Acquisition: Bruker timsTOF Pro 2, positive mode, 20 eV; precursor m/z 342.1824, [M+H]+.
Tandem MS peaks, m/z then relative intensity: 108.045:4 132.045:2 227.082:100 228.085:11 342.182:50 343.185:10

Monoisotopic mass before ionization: 341.1739. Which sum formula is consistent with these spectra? C19H23N3O3. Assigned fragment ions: 227.082 C13H11N2O2+, 108.045 C6H6NO+. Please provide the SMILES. CC1CN(Cc2ccccc2NC(=O)c2cccnc2O)CC(C)O1.
